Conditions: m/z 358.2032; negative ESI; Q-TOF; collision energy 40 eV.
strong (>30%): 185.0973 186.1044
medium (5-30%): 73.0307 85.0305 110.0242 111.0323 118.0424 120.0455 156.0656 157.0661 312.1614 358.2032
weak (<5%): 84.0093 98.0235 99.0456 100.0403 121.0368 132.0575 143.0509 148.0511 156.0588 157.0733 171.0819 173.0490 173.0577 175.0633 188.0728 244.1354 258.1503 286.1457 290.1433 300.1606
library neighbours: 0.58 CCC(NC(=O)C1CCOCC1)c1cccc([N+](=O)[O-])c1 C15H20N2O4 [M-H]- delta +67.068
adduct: [M-H]-
formula: C21H29NO4
precursor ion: C21H28NO4-
fragments: 312.1614 C19H22NO3-; 186.1044 C13H14O-; 185.0973 C13H13O-; 157.0661 C11H9O-; 120.0455 C7H6NO-; 111.0323 C5H5NO2-; 85.0305 C4H5O2-; 73.0307 C3H5O2-
name: N-[(3-hydroxy-2-methyloxolan-3-yl)methyl]-2-(4-methoxyphenyl)spiro[3.3]heptane-2-carboxamide
smiles: COc1ccc(C2(C(=O)NCC3(O)CCOC3C)CC3(CCC3)C2)cc1
